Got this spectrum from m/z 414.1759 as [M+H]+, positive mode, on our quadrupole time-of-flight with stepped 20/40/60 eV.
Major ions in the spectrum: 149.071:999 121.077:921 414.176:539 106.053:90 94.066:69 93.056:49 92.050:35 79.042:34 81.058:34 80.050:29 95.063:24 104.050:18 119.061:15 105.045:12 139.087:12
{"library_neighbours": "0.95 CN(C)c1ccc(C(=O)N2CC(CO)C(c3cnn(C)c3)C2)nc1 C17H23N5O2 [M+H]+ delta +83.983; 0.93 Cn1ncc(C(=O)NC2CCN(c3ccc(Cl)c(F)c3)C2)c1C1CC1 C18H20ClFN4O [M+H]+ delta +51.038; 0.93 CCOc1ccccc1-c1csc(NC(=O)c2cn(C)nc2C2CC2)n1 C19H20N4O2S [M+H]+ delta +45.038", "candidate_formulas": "C19H27NO9 (+0.1 ppm), C18H22F3N5O3 (+2.8 ppm), C22H33Cl2NS (-5.9 ppm), C20H23F4N3O2 (-9.7 ppm); 122 CHNOPSFCl formulas within 10 ppm", "formula": "C18H22F3N5O3", "smiles": "CN(C)c1ccc(C(=O)N2CCC(OC)(c3nc(CC(F)(F)F)no3)CC2)nc1"}
